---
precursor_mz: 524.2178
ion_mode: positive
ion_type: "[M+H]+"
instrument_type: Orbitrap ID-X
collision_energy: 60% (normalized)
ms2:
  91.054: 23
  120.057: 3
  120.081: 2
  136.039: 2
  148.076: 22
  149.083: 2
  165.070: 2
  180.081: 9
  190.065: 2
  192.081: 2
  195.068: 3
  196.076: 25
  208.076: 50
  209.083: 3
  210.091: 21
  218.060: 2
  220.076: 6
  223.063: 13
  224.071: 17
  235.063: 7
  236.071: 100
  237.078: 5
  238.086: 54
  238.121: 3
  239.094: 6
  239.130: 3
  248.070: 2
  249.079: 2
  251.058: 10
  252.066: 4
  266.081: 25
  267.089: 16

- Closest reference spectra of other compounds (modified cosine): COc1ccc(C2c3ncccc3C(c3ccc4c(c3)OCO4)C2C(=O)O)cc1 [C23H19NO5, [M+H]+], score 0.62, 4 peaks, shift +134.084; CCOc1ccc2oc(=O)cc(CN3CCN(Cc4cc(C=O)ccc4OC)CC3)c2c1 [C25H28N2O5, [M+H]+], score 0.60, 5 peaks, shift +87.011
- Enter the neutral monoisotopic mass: 523.2107
- Candidate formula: C31H29N3O5
- Main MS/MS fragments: 266.081 C16H12NO3+, 238.086 C15H12NO2+, 236.071 C15H10NO2+, 210.091 C14H12NO+, 208.076 C14H10NO+, 196.076 C13H10NO+, 148.076 C9H10NO+, 91.054 C7H7+
- Motif-indicating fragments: 91.054 = benzyl/tropylium
- Number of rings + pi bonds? 19
- Compound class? Organoheterocyclic compounds > Diazanaphthalenes > Benzodiazines
- What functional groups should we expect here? amide; lactam; phenol; methoxy; aniline nitrogen; benzene ring
- Predicted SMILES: COc1ccc(C2Nc3cccc(O)c3C(=O)N2Cc2ccccc2)cc1COc1ccc(NC(C)=O)cc1
